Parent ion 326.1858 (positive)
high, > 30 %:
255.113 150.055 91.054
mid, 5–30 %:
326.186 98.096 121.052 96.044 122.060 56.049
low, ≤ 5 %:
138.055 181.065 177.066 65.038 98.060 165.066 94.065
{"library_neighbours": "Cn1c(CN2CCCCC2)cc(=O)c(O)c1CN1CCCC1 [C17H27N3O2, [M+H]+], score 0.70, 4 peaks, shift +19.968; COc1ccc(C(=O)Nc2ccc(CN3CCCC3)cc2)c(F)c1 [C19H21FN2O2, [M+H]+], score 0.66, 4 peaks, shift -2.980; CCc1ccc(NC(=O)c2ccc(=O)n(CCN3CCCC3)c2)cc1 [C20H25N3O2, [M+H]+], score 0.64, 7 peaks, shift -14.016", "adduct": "[M+H]+", "formula": "C19H23N3O2", "fragments": "255.113 C15H15N2O2+, 150.055 C8H8NO2+, 122.060 C7H8NO+, 121.052 C7H7NO+, 98.096 C6H12N+, 96.044 C5H6NO+, 91.054 C7H7+, 56.049 C3H6N+", "smiles": "O=C(NCc1ccccc1)c1ccc(=O)n(CCN2CCCC2)c1", "name": "N-BENZYL-6-OXO-1-[2-(PYRROLIDIN-1-YL)ETHYL]-1,6-DIHYDROPYRIDINE-3-CARBOXAMIDE", "instrument": "Orbitrap ID-X, MSn scans merged into one pseudo-MS2", "collision_energy": "NCE 20/30/40/60 merged"}
